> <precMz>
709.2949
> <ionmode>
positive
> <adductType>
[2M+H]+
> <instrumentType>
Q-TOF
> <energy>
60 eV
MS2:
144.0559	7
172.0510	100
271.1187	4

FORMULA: C17H18N6O3
SMILES: c1(-c2cccc(C(=O)N3CCOC(C)C3c3nc(C)no3)c2)ncn[nH]1
